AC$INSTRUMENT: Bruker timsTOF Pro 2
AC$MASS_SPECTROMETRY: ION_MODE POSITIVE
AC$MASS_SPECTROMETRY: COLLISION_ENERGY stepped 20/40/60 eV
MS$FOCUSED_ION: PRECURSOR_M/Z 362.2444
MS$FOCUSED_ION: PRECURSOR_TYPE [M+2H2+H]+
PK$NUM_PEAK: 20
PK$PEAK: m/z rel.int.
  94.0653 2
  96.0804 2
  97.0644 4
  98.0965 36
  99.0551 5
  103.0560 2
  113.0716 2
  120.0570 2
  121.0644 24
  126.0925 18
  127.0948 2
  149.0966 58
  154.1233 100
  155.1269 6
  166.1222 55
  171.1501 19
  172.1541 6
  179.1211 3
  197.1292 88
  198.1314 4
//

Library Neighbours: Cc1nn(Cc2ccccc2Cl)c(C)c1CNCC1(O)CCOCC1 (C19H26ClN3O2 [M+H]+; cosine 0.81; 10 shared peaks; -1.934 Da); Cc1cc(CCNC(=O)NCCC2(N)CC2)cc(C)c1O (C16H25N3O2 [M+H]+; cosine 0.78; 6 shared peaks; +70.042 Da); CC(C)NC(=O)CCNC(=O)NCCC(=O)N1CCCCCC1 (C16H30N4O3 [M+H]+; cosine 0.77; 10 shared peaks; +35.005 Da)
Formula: C20H27N3O3
Fragments: 197.1292 C10H17N2O2+, 166.1222 C10H16NO+, 154.1233 C9H16NO+, 121.0644 C8H9O+, 98.0965 C6H12N+
Groups: urea, benzene ring, pyridine, morpholine
Smiles: CC(C)CC1COCCN1C(=O)NCc1cc2ccccc2n(C)c1=O
